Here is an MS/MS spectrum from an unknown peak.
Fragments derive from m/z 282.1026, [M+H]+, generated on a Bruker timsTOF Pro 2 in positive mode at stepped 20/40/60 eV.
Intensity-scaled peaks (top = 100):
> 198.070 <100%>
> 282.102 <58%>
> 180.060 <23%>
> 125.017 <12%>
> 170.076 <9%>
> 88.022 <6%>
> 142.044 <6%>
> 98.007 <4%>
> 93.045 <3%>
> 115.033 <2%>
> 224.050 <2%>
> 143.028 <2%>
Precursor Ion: C11H16N5O2S+
Fragments: 198.070 C8H12N3OS+, 180.060 C8H10N3S+, 170.076 C7H12N3S+, 142.044 C5H8N3S+, 125.017 C5H5N2S+
Formula: C11H15N5O2S
Groups: alcohol; aniline nitrogen; pyrrolidine
Smiles: CCc1nsc(N2CC(O)CC2c2nc(C)no2)n1
